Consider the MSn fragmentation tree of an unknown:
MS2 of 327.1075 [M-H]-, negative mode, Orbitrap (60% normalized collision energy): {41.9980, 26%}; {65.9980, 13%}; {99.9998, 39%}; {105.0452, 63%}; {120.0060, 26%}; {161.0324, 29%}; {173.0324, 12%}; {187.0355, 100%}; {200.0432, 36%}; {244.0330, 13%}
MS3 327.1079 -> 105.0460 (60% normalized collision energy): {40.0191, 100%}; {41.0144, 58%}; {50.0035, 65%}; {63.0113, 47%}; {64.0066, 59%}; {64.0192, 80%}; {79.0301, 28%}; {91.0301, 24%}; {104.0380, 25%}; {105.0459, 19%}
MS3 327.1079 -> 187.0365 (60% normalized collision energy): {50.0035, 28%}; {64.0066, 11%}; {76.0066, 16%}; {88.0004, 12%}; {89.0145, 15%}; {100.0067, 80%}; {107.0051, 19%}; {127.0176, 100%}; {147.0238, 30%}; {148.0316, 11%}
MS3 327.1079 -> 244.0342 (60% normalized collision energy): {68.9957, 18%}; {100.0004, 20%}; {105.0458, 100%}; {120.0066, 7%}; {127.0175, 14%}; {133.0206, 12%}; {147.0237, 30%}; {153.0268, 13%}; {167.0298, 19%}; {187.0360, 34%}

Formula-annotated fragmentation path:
C14H14F3N4O2- -(C8H9F3N2O2)-> C6H5N2-
{"formula": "C14H15F3N4O2", "smiles": "FC(F)(F)c1cc(C(=O)Nc2cc(C(C)(C)C)no2)nc(C)n1"}
